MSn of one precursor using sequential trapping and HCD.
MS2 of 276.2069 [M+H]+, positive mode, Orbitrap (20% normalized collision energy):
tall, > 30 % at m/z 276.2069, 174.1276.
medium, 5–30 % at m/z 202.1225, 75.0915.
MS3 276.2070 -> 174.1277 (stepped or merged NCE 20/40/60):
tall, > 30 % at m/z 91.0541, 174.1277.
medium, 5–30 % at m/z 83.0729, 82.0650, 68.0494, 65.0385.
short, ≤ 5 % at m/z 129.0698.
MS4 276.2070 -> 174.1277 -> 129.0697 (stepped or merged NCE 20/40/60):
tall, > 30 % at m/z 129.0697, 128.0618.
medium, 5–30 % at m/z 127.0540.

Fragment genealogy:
C16H26N3O+ -(C4H10N2O)-> C12H16N+ -(C2H7N)-> C10H9+
- What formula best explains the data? C16H25N3O
- Please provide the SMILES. CN(C)N(C)C(=O)C1(Cc2ccccc2)CCCNC1
